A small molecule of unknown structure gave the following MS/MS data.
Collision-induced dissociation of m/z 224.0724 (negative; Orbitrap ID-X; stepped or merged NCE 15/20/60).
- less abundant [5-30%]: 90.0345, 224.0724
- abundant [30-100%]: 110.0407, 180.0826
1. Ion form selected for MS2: [M-H]-
2. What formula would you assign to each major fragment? 180.0826 C10H11FNO-; 110.0407 C6H5FN-; 90.0345 C6H4N-
3. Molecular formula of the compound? C11H12FNO3
4. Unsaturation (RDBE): 6
5. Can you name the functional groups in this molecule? carboxylic acid; amide; benzene ring; aryl fluoride
6. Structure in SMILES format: CC(C)C(=O)Nc1cccc(F)c1C(=O)O
